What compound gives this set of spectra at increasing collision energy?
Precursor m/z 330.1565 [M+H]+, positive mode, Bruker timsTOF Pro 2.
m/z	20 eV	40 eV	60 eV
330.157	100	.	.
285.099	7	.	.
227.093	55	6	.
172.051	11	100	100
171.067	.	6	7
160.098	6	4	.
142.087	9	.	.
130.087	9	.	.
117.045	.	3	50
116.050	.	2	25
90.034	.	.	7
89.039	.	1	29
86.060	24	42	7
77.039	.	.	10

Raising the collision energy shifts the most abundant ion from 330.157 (C16H20N5O3+) to 172.051 (C9H6N3O+).
1. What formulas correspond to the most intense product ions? 227.093 C12H11N4O+; 172.051 C9H6N3O+; 86.060 C4H8NO+
2. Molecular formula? C16H19N5O3
3. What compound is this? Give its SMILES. C1C(OCC(=O)N(C)C)CN1C(=O)c1cnn(-c2ccccc2)n1
